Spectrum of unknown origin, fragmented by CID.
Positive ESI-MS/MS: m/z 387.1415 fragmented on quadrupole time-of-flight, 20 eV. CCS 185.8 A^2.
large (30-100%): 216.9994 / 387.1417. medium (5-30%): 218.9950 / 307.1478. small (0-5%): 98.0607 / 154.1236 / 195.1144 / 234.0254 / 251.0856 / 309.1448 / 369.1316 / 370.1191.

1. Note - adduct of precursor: [M+H]+
2. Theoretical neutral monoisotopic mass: 386.1334
3. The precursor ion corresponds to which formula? C17H27N2O4S2+
4. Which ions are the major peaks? 369.1316 C17H25N2O3S2+; 307.1478 C16H23N2O2S+; 216.9994 C8H9O3S2+; 154.1236 C9H16NO+
5. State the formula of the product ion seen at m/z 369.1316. C17H25N2O3S2+
6. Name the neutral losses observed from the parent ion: H2O (water) to 369.1316
7. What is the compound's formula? C17H26N2O4S2
8. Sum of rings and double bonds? 6
9. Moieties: amide, lactam, thiophene
10. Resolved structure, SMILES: Cc1sc(C(=O)NC2CCC(=O)NC2C(C)(C)C)cc1CS(C)(=O)=O
